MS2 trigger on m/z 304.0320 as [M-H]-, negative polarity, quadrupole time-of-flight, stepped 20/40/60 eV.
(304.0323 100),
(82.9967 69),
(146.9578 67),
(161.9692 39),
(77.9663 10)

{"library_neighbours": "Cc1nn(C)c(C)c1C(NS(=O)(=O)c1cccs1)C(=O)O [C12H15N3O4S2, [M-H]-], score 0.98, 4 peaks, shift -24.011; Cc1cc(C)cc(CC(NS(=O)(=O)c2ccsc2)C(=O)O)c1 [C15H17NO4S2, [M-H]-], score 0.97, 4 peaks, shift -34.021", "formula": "C11H15NO5S2", "fragments": "161.9692 C4H4NO2S2-; 146.9578 C4H3O2S2-; 82.9967 C4H3S-; 77.9663 NO2S-", "rdbe": "5", "groups": "carboxylic acid, sulfonamide, thiophene", "smiles": "O=C(O)C(NS(=O)(=O)c1cccs1)C1CCOCC1"}
